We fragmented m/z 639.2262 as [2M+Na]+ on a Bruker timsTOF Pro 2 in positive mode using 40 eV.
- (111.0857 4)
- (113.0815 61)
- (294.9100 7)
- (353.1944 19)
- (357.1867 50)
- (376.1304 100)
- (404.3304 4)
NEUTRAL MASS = 308.1195
FORMULA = C15H20N2O3S
